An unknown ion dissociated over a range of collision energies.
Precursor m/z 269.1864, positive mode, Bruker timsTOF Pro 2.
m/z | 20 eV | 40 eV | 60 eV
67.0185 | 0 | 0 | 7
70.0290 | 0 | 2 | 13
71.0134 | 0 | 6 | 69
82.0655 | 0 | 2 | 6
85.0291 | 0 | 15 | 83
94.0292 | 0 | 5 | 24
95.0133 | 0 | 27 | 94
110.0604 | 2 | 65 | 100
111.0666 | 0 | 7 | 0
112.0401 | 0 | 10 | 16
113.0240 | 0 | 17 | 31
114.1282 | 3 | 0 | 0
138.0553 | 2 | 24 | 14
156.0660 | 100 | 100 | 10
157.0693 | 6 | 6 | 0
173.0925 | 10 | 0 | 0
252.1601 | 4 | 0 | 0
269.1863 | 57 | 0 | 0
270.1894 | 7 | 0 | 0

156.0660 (C7H10NO3+) dominates at low energy and 110.0604 (C6H8NO+) at high energy.
1. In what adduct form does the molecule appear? [M+H]+
2. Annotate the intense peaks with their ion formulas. 156.0660 C7H10NO3+; 138.0553 C7H8NO2+; 113.0240 C5H5O3+; 112.0401 C5H6NO2+; 110.0604 C6H8NO+; 95.0133 C5H3O2+; 94.0292 C5H4NO+; 85.0291 C4H5O2+
3. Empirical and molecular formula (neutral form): C14H24N2O3
4. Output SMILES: O=C(O)C1CC1C(=O)NCCNC1CCCCCC1
